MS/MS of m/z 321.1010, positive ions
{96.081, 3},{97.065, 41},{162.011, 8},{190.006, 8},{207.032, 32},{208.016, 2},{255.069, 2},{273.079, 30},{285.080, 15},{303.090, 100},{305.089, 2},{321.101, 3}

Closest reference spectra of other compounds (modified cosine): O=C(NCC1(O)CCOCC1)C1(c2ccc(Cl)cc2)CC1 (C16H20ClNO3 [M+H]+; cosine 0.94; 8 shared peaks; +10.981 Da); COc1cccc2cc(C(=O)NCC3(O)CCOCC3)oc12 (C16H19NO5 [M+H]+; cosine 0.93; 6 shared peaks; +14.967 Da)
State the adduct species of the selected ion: [M+H]+
Which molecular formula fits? C16H17ClN2O3
Assigned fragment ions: 303.090 C16H16ClN2O2+; 285.080 C16H14ClN2O+; 273.079 C15H14ClN2O+; 207.032 C10H8ClN2O+; 97.065 C6H9O+
Key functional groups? amide, alcohol, benzene ring, pyridine, aryl chloride
Any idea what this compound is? 7-chloro-N-[(4-hydroxyoxan-4-yl)methyl]quinoline-2-carboxamide
Suggested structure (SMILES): O=C(NCC1(O)CCOCC1)c1ccc2ccc(Cl)cc2n1
Instrument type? Bruker timsTOF Pro 2
Energy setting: 20 eV
